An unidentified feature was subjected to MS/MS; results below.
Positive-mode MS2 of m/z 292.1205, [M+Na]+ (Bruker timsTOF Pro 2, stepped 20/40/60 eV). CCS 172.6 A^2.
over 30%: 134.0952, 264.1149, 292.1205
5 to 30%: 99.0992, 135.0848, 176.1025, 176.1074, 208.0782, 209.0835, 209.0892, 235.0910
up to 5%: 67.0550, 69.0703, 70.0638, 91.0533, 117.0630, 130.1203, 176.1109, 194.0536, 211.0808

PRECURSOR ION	C11H19N5NaOS+
FORMULA	C11H19N5OS
SMILES	CN(C(=O)CSc1nnnn1C)C1CCCCC1
